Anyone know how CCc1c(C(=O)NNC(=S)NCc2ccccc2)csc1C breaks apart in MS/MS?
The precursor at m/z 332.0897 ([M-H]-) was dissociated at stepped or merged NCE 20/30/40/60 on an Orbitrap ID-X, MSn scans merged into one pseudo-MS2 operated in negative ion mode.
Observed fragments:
41.9984, 0.41 [CNO-]; 57.0093, 0.37 [CHN2O-]; 57.9755, 0.07 [CNS-]; 71.9782, 0.07 [CN2S-]; 83.0249, 0.02; 85.0117, 0.10; 96.0039, 0.04 [C5H4S-]; 97.0117, 0.03 [C5H5S-]; 125.0430, 0.21 [C7H9S-]; 127.0587, 0.02 [C7H11S-]; 131.0613, 0.08; 149.0719, 0.05; 154.0204, 0.10 [C6H6N2OS-]; 163.0331, 0.03 [C8H7N2S-]; 165.0492, 0.05 [C8H9N2S-]; 183.0594, 1.00 [C8H11N2OS-]; 207.0469, 0.40 [C9H9N3OS-]; 225.0154, 0.04 [C9H9N2OS2-]; 298.1015, 0.16; 332.0889, 0.32 [C16H18N3OS2-]
